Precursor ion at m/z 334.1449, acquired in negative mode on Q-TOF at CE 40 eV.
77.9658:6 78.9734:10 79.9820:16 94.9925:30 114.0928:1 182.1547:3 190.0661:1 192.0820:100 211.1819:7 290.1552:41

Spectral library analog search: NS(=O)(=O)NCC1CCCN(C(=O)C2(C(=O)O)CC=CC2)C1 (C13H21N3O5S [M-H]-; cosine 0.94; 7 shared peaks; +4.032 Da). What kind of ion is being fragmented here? [M-H]-. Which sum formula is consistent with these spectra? C13H25N3O5S. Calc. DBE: 3. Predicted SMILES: CCC(CC)(C(=O)O)C(=O)N1CCCC(CNS(N)(=O)=O)C1.
